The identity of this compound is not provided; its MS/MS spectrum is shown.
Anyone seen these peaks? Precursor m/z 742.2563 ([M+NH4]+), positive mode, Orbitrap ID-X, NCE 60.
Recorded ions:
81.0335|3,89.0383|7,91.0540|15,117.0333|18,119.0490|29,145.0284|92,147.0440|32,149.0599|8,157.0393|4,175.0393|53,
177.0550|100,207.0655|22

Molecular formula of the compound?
C33H40O18
Which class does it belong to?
Hydroxycinnamic acids and derivatives
SMILES:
COc1cc(C=CC(=O)OC2C(OC(=O)C=Cc3cc(OC)c(O)c(OC)c3)OC(COC3OC(CO)C(O)C(O)C3O)C(O)C2O)ccc1O
Which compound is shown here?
1-Sinapoyl-2-feruloylgentiobiose
